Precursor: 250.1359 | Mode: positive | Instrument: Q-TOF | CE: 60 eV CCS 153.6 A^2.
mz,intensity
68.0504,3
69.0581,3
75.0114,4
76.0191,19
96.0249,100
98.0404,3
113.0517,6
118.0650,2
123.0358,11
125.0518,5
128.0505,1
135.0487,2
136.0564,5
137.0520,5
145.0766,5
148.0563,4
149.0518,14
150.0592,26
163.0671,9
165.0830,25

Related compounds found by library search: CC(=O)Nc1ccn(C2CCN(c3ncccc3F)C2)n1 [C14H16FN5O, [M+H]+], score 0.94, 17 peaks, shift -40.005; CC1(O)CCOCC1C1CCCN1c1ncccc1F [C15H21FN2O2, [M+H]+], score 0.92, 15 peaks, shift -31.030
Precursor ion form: [M+H]+
What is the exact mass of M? 249.1277
Formulas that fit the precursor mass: C13H16FN3O (+3.5 ppm), C12H21ClFNO (-3.8 ppm), C10H20FN3OS (-10.0 ppm); 10 CHNOPSFCl formulas within 10 ppm
Which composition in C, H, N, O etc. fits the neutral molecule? C13H16FN3O
Annotate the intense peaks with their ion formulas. 165.0830 C9H10FN2+; 150.0592 C8H7FN2+; 149.0518 C8H6FN2+; 123.0358 C6H4FN2+; 96.0249 C5H3FN+
Structure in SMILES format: O=C(NC1CC1)C1CCCN1c1ncccc1F
